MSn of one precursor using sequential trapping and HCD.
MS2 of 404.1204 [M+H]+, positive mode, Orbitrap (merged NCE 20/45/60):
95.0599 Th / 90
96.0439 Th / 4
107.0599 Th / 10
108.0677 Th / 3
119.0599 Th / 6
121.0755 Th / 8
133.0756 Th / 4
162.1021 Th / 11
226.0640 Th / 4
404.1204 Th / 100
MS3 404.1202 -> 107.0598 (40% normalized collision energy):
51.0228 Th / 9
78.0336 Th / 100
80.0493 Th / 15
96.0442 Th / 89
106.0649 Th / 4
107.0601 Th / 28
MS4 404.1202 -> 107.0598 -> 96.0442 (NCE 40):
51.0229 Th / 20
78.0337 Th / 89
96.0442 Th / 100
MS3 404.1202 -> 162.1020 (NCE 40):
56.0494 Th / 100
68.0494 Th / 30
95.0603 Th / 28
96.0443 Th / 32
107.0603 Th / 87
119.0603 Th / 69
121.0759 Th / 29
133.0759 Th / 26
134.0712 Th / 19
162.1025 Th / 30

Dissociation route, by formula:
C18H22N5O2S2+ -(C12H15N3O2S2)-> C6H7N2+
C18H22N5O2S2+ -(C9H10N2O2S2)-> C9H12N3+
Question: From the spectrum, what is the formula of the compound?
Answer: C18H21N5O2S2
Question: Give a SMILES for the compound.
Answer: CCn1nccc1-c1csc(S(=O)(=O)N2CCN(c3ccccn3)CC2)c1
Question: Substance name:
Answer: 1-{[4-(1-ETHYL-1H-PYRAZOL-5-YL)THIOPHEN-2-YL]SULFONYL}-4-(PYRIDIN-2-YL)PIPERAZINE
